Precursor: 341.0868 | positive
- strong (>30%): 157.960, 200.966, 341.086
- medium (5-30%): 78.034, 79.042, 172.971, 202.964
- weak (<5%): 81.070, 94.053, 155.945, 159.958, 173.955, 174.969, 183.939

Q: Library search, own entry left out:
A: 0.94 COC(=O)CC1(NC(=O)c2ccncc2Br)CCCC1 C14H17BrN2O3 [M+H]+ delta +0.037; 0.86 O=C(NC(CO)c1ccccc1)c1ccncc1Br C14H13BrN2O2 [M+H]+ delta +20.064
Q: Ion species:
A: [M+H]+
Q: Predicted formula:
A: C15H21BrN2O2
Q: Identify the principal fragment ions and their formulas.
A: 200.966 C6H6BrN2O+, 157.960 C5H5BrN+, 79.042 C5H5N+
Q: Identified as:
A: 3-bromo-N-(2-cyclohexyl-1-hydroxypropan-2-yl)pyridine-4-carboxamide
Q: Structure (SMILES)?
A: CC(CO)(NC(=O)c1ccncc1Br)C1CCCCC1
Q: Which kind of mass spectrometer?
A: Bruker timsTOF Pro 2
Q: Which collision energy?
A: 20/40/60 eV combined
Q: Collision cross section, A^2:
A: 177.8
